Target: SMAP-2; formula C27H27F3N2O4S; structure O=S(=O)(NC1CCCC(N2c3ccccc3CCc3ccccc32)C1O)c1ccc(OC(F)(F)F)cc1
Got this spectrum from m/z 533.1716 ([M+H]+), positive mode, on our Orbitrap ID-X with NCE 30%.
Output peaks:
abundant at m/z 97.0648 [C6H9O+] / 196.1123 [C14H14N+].
less abundant at m/z 79.0543 [C6H7+] / 96.0808 [C6H10N+] / 195.1045 / 274.1595 [C20H20N+].
low abundance at m/z 113.0836 [C6H11NO+] / 224.9833 [C7H4F3O3S+] / 242.0096 [C7H7F3NO3S+].
